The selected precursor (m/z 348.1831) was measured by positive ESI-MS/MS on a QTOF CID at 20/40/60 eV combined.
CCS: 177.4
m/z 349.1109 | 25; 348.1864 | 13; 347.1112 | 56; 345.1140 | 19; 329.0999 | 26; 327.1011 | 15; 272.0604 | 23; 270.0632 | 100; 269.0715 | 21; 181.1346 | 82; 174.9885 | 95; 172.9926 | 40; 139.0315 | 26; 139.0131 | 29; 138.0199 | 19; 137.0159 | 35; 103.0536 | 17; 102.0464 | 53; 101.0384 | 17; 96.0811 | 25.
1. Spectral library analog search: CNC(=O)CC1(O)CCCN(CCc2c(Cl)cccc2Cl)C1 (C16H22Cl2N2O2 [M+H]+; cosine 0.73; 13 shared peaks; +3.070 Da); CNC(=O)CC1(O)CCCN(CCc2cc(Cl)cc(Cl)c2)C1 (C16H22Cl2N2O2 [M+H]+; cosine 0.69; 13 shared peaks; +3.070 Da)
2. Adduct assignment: [M+H]+
3. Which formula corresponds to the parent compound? C19H26ClN3O
4. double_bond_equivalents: 8
5. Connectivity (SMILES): n1c(C)c(C2OCCC2CNC(C)c2ccccc2Cl)c(C)n1C
6. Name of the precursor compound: [1-(2-chlorophenyl)ethyl]({[2-(1,3,5-trimethyl-1H-pyrazol-4-yl)oxolan-3-yl]methyl})amine
